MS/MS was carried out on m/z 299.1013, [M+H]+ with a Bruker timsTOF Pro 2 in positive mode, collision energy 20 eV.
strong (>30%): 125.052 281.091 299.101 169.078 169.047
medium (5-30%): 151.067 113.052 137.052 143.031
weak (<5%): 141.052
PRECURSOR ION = C14H14F3N2O2+
NEUTRAL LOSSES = H2O (water) to 281.091
FORMULA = C14H13F3N2O2
SMILES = C(Nc1cccc(F)n1)C(O)COc1ccc(F)c(F)c1
